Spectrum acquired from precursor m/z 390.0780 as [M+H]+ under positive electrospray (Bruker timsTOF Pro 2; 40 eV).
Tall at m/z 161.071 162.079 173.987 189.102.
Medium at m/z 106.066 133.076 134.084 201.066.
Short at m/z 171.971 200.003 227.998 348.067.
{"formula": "C19H17Cl2N3O2", "smiles": "O=C1CCc2ccc(NC3CCN(c4ccc(Cl)c(Cl)c4)C3=O)cc2N1"}
